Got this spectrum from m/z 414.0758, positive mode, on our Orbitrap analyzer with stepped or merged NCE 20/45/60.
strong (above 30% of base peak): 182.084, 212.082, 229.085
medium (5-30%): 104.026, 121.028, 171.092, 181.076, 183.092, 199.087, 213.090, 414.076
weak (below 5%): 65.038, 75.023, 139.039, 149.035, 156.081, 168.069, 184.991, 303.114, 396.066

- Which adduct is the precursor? [M+H]+
- Neutral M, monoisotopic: 413.0682
- What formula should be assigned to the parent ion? C19H16N3O6S+
- Which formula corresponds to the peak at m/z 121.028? C7H5O2+
- Elemental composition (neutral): C19H15N3O6S
- Which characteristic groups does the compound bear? carboxylic acid; aniline nitrogen; nitro; sulfonamide; benzene ring; pyridine
- Write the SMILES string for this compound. Cc1cc([N+](=O)[O-])c(NS(=O)(=O)c2cccc(C(=O)O)c2)cc1-c1cccnc1
- Which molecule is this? Alofanib
